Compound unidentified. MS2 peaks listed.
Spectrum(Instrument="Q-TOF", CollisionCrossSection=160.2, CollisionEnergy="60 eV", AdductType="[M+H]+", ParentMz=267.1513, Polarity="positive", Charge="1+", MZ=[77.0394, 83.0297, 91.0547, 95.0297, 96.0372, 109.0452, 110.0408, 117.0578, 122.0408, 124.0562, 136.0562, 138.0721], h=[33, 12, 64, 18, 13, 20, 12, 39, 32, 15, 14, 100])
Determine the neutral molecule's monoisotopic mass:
266.1431
Formula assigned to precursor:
C14H20FN2O2+
Major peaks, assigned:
138.0721 C8H9FN+; 122.0408 C7H5FN+; 117.0578 C8H7N+; 109.0452 C7H6F+; 95.0297 C6H4F+
Note: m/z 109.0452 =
C7H6F+
Which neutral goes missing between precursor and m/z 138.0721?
C6H11NO2
Diagnostic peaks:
109.0452 = fluorobenzyl
Assigned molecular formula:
C14H19FN2O2
Hydrogen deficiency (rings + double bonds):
6
functional_groups:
carboxylic acid; tertiary amine; aniline nitrogen; benzene ring; piperazine; aryl fluoride
Tentative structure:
O=C(O)CCCN1CCN(c2ccccc2F)CC1
Which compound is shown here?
4-[4-(2-fluorophenyl)piperazin-1-yl]butanoic acid
